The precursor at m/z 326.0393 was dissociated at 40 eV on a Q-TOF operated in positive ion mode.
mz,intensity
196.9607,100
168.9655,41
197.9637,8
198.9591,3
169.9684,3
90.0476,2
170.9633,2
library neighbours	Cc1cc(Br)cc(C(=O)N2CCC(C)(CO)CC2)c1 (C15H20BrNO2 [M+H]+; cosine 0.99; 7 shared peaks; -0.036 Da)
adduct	[M+H]+
neutral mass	325.0314
formula	C14H16BrNO3
name	1-(4-bromo-2-methylbenzoyl)-3-methylpyrrolidine-3-carboxylic acid
smiles	Cc1cc(Br)ccc1C(=O)N1CCC(C)(C(=O)O)C1
